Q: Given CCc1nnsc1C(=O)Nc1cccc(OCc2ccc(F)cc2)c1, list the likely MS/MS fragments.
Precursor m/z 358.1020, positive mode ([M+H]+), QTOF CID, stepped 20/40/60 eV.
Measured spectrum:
358.104=1000  221.062=76
192.049=25  160.076=45
115.033=510  109.045=424
Collision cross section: 171.2
